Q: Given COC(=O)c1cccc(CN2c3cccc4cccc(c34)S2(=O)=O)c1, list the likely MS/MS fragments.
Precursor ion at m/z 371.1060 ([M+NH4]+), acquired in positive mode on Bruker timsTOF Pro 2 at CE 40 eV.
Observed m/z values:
324.053|3,322.054|33,294.060|2,230.096|5,188.016|2,
149.061|100,119.050|25,118.042|37,91.055|8,90.047|10,
89.039|2
